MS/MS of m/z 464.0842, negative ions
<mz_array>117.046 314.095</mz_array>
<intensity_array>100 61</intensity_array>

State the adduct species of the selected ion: [M+Cl]-. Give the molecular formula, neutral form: C21H20FN3O4S. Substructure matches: amide, aniline nitrogen, sulfonamide, benzene ring, aryl fluoride. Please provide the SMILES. CCOc1ccc2ccccc2c1C(=O)Nc1cc2c(cc1F)N(C)S(=O)(=O)N2C. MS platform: Orbitrap ID-X. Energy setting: NCE 60%.
